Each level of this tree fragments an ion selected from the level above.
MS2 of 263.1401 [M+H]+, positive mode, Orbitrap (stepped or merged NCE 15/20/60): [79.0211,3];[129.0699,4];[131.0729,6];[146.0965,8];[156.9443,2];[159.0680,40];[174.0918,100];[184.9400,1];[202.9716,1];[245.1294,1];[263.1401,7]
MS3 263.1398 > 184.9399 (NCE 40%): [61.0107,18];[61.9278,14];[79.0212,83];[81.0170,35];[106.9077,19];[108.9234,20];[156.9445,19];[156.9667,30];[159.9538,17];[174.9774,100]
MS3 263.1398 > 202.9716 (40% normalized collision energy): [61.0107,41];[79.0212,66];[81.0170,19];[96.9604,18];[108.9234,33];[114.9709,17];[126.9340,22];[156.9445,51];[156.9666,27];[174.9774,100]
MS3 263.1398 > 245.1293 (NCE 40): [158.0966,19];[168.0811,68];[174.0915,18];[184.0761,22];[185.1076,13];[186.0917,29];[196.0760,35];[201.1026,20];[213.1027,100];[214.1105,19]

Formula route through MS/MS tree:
C14H19N2O3+ -(H2O)-> C14H17N2O2+
Q: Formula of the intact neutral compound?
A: C14H18N2O3
Q: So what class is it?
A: Indoles and derivatives / Tryptamines and derivatives
Q: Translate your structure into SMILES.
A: O(C)CC(=O)NCCc1c(C)[nH]c2ccc(O)cc12
Q: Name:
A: SPR inhibitor 3
